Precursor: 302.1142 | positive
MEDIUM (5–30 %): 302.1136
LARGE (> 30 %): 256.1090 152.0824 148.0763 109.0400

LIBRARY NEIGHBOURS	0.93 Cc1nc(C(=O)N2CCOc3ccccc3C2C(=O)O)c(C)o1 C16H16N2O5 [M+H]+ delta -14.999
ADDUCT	[M+H]+
FORMULA	C15H15N3O4
PRECURSOR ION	C15H16N3O4+
NEUTRAL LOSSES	CH2O2 (formic acid (or H2O + CO)) to 256.1090
SMILES	Cn1ccc(C(=O)N2CCOc3ccccc3C2C(=O)O)n1
INSTRUMENT	Bruker timsTOF Pro 2
COLLISION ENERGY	20 eV
CCS	164.3
